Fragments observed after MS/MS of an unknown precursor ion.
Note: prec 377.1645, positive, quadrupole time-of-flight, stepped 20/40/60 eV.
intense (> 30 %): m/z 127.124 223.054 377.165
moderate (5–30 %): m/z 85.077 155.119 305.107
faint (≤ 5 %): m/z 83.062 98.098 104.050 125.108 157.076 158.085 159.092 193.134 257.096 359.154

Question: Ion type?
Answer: [M+H]+
Question: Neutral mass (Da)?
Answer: 376.1569
Question: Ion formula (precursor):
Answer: C18H25N4O3S+
Question: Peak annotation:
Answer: 305.107 C14H17N4O2S+, 155.119 C8H15N2O+, 127.124 C7H15N2+, 98.098 C6H12N+, 85.077 C4H9N2+
Question: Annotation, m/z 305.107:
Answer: C14H17N4O2S+
Question: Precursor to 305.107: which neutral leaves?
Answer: C4H8O
Question: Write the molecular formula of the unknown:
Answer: C18H24N4O3S
Question: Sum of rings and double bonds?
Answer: 9
Question: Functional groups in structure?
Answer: alcohol; tertiary amine; sulfonamide; benzene ring; piperazine; pyrimidine
Question: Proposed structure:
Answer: CCC(CO)N1CCN(S(=O)(=O)c2cnc(-c3ccccc3)nc2)CC1
Question: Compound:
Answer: 2-{4-[(2-phenylpyrimidin-5-yl)sulfonyl]piperazin-1-yl}butan-1-ol
